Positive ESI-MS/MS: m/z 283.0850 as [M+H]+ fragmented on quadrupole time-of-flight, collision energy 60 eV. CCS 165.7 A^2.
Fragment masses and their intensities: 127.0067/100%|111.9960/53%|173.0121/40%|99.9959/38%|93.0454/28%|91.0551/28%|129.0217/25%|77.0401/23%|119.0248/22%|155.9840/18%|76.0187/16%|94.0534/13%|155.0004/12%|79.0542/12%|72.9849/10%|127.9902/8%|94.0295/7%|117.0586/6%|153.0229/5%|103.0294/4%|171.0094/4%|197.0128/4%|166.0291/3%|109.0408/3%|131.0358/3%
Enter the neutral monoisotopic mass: 282.0771. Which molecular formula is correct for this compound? C13H15ClN2O3. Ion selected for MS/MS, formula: C13H16ClN2O3+. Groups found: carboxylic acid, alcohol, pyridine, aryl chloride. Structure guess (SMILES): O=C(O)c1cnc(NC2CC(O)C23CCC3)c(Cl)c1.
